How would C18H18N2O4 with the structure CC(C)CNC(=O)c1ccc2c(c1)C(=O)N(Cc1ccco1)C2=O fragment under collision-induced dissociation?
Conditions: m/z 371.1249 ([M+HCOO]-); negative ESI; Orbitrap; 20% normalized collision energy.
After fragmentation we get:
<peaks>
44.9976 / 56
244.0596 / 25
325.1171 / 100
</peaks>
